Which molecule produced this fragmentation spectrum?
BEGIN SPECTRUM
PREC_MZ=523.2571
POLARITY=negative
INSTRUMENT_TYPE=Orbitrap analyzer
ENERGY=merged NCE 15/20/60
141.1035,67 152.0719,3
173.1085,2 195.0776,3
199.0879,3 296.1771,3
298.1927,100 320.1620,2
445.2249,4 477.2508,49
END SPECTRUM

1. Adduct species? [M+HCOO]-
2. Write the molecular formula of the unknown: C27H34N4O4
3. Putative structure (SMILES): COC(=O)c1c(C)[nH]c(C(=O)N2CCC(CC(=O)NCCc3c[nH]c4ccc(C)cc34)CC2)c1C
